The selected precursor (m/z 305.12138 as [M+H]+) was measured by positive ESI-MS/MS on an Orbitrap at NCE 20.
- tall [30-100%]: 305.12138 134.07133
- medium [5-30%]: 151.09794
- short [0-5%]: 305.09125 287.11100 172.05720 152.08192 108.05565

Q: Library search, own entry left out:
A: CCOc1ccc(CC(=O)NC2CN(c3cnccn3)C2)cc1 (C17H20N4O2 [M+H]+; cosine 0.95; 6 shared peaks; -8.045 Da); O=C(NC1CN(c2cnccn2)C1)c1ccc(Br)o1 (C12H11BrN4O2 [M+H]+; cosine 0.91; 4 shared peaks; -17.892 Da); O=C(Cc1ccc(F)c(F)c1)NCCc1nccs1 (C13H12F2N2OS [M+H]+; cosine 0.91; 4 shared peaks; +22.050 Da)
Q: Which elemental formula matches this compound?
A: C15H14F2N4O
Q: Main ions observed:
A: 151.09794 C7H11N4+; 134.07133 C7H8N3+; 108.05565 C5H6N3+
Q: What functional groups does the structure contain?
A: amide; benzene ring; aryl fluoride
Q: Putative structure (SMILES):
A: O=C(Cc1ccc(F)cc1F)NC1CN(c2cnccn2)C1
